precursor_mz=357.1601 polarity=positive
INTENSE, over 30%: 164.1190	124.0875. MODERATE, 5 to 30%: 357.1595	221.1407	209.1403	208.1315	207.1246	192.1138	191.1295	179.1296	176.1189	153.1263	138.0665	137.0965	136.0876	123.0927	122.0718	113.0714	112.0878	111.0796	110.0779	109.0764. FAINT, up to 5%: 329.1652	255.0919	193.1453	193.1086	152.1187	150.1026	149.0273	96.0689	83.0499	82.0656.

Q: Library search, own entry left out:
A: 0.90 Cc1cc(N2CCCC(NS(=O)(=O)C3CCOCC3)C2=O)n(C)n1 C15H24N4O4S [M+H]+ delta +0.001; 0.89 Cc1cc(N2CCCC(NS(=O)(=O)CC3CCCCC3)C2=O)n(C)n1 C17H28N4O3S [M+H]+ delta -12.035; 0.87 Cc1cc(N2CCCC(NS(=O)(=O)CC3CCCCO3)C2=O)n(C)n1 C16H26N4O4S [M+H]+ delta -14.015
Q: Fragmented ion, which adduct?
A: [M+H]+
Q: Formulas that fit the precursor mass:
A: C16H25F4O2P (0.0 ppm), C15H24N4O4S (+2.8 ppm), C13H26F2N4OS2 (+3.4 ppm), C13H21FN8OS (-4.2 ppm), C16H25FN4S2 (+6.6 ppm); 67 CHNOPSFCl formulas within 10 ppm
Q: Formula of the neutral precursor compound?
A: C15H24N4O4S
Q: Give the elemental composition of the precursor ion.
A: C15H25N4O4S+
Q: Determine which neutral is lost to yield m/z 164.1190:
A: C6H11NO4S
Q: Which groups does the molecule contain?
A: lactam, sulfonamide, pyrazole
Q: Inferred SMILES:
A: Cc1cc(N2CCCC(NS(=O)(=O)CC3CCOC3)C2=O)n(C)n1
Q: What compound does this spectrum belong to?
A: N-[1-(1,3-dimethyl-1H-pyrazol-5-yl)-2-oxopiperidin-3-yl]-1-(oxolan-3-yl)methanesulfonamide
Q: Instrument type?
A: Bruker timsTOF Pro 2
Q: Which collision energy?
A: 40 eV
Q: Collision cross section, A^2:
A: 182.3
